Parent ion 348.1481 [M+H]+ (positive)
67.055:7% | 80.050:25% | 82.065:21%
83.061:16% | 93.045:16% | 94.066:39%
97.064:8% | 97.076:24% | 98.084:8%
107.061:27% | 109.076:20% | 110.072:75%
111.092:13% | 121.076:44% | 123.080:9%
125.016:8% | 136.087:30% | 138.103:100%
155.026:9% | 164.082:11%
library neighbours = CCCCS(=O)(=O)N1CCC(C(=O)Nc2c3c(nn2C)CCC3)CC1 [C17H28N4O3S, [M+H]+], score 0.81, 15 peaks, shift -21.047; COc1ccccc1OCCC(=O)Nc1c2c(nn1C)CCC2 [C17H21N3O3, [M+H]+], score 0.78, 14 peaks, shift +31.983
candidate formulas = C18H22ClN3O2 (+2.2 ppm), C12H24ClF2N3O4 (-4.4 ppm), C10H23F2N5O4S (-8.8 ppm), C9H23F2N7OS2 (+10.0 ppm); 66 CHNOPSFCl formulas within 10 ppm
formula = C18H22ClN3O2
diagnostic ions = 125.016 = chlorobenzyl
rdbe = 9
smiles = C(COc1ccc(Cl)c(C)c1)CC(=O)Nc1c2c(nn1C)CCC2
instrument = Bruker timsTOF Pro 2
collision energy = 60 eV
ccs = 183.7
